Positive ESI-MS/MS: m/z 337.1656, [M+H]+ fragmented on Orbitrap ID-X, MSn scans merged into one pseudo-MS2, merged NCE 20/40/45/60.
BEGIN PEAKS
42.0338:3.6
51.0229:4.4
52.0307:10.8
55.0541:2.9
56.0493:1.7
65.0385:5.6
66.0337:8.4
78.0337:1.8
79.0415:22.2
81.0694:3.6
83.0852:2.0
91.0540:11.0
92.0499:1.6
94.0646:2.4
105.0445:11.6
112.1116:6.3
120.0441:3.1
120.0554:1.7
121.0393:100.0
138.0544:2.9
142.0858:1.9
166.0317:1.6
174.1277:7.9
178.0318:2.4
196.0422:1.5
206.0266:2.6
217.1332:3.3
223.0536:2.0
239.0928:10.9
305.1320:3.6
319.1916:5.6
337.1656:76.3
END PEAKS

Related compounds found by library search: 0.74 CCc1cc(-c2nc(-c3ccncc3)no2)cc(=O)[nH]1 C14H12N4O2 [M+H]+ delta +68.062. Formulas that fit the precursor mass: C15H25FO7 (-0.3 ppm), C19H20N4O2 (-0.9 ppm), C12H25F4N2O2P (-1.9 ppm), C14H20F4N4O (+3.0 ppm), C18H24O6 (+3.1 ppm); 21 CHNOPSFCl formulas within 5 ppm. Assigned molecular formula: C19H20N4O2. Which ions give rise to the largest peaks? 239.0928 C13H11N4O+, 174.1277 C12H16N+, 120.0441 C7H6NO+, 81.0694 C6H9+, 79.0415 C5H5N+, 65.0385 C5H5+, 42.0338 C2H4N+. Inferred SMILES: c1(-c2ccccc2NC(=O)CCC(C)C)nc(-c2ccncc2)no1. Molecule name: 4-methyl-N-{2-[3-(4-pyridinyl)-1,2,4-oxadiazol-5-yl]phenyl}pentanamide.
